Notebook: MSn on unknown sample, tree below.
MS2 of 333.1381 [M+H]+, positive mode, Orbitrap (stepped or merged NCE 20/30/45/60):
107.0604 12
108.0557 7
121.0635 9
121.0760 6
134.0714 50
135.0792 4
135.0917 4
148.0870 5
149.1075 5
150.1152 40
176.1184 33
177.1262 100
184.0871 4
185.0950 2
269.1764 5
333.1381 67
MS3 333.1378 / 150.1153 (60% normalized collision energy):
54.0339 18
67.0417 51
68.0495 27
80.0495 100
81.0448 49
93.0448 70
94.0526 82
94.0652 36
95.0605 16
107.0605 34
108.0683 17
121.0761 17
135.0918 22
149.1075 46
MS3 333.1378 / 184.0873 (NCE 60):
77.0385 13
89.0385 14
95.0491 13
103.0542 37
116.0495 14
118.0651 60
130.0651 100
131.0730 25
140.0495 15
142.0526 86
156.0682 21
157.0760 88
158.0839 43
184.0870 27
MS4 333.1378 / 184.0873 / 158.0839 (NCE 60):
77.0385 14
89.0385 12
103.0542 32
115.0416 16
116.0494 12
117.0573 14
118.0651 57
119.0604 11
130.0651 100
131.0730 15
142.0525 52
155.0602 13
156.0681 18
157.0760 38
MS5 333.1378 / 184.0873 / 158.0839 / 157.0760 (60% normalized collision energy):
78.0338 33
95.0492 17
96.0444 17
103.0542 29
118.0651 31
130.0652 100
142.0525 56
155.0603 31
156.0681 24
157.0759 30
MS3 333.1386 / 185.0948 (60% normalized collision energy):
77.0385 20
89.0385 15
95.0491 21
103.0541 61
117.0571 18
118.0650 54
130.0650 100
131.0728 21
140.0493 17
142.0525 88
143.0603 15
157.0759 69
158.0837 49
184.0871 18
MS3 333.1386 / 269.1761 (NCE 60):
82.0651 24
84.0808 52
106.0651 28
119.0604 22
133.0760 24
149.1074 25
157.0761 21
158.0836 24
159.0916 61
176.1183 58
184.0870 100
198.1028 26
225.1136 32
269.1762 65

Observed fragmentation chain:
C16H21N4O2S+, minus C7H7N2O2S gives C9H14N2+
1. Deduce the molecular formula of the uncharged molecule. C16H20N4O2S
2. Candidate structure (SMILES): Cc1ccc(S(=O)(=O)Nc2ccc(N3CCCCC3)nc2)cn1
